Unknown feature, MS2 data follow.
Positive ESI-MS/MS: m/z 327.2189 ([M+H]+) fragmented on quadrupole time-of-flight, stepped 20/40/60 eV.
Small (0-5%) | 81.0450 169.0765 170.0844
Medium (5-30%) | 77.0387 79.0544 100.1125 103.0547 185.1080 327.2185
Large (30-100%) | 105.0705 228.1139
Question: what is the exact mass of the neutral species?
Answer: 326.2107
Question: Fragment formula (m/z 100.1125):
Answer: C6H14N+
Question: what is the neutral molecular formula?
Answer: C19H26N4O
Question: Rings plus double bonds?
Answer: 9
Question: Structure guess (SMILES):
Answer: O=C(NCc1nccn1CCc1ccccc1)N1CCCCCC1
